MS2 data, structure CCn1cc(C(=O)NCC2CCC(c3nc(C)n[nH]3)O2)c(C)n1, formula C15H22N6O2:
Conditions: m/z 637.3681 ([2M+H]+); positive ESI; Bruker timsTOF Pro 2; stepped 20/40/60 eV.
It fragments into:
  (137.072 35)
  (166.098 3)
  (209.104 5)
  (319.189 100)
Collision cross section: 273.7
